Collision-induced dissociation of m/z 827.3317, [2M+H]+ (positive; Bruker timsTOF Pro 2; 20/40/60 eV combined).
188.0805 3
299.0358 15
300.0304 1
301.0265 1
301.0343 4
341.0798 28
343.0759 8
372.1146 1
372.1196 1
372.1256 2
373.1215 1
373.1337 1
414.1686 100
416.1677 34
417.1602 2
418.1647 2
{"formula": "C21H24ClN5O2", "precursor_ion": "C42H49Cl2N10O4+", "groups": "amide; benzene ring; pyridine; pyrazole; aryl chloride", "smiles": "CC(C)CNC(=O)c1ccc(NC(=O)c2cnc3c(cnn3C(C)C)c2)cc1Cl"}
